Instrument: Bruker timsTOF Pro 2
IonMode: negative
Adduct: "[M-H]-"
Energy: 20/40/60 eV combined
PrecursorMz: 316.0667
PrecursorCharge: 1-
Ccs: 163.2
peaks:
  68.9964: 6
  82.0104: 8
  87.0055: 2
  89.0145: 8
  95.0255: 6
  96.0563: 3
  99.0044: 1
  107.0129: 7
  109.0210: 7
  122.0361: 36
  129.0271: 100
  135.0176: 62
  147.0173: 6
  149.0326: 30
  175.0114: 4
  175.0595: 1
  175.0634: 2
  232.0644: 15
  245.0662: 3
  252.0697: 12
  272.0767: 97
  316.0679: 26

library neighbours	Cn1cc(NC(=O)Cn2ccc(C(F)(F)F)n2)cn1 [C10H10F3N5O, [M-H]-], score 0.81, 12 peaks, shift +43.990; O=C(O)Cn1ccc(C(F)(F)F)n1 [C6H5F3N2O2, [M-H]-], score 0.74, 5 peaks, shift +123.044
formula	C11H10F3N5O3
smiles	O=C(O)Cn1cc(NC(=O)Cn2ccc(C(F)(F)F)n2)cn1
